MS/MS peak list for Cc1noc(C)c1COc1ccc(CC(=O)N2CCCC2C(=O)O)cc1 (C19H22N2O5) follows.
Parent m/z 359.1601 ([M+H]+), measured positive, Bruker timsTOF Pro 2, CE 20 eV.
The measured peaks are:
70.0662	59
110.0606	193
116.0715	999
216.1016	40
250.1078	42
313.1556	410
341.1504	39
359.1609	811
Ion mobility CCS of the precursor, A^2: 170.0
